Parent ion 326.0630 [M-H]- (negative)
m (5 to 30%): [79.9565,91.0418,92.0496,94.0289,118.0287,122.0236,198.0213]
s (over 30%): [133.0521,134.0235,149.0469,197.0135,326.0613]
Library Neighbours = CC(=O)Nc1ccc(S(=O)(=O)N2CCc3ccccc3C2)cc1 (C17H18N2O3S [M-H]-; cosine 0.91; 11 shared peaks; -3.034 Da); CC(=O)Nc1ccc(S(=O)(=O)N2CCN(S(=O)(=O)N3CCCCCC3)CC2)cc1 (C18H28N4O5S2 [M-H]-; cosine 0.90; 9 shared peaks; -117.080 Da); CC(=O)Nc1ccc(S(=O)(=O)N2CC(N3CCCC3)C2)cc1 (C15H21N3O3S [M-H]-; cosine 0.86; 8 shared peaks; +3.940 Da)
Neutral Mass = 327.0711
Formula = C13H17N3O3S2
Fragments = 133.0521 C8H7NO-; 118.0287 C7H4NO-; 92.0496 C6H6N-; 91.0418 C6H5N-; 79.9565 O3S-
Smiles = C1(SCC)=NCCN1S(=O)(=O)c1ccc(NC(C)=O)cc1
Instrument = Orbitrap ID-X
Collision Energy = stepped or merged NCE 20/30/60
